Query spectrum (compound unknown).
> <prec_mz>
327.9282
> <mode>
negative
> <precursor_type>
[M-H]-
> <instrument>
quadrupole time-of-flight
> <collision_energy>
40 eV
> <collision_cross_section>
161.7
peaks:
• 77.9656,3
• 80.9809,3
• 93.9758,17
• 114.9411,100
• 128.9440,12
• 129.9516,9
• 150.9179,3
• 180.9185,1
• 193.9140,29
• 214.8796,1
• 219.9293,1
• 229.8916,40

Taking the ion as [M-H]-, the neutral mass is 327.9282 + 1.0073 = 328.9355 Da.
My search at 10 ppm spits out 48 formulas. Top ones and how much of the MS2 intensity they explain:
C8H7Cl2FN3O2PS -0.9 ppm, 99%
C9H9Cl2NO4S2 +1.4 ppm, 100%
C8H9ClNO5PS2 +2.0 ppm, 100%
C5H8Cl2F2N3O3PS -4.4 ppm, 99%
Fragment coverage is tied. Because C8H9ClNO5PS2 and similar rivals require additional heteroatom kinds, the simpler C9H9Cl2NO4S2 is chosen (+1.4 ppm; RDBE 5).
Annotated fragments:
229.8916 C4H2Cl2NO2S2-, loss of C5H6O2
193.9140 C4HClNO2S2-, loss of C5H7ClO2
114.9411 C4ClS-, loss of C5H8ClNO4S
80.9809 C4HS-, loss of C5H7Cl2NO4S
77.9656 NO2S-, loss of C9H8Cl2O2S
Give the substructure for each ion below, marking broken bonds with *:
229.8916 *NS(=O)(=O)c1cc(Cl)sc1Cl
77.9656 *NS(*)(=O)=O
The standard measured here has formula C9H9Cl2NO4S2 and structure O=C(O)C1CC(NS(=O)(=O)c2cc(Cl)sc2Cl)C1.
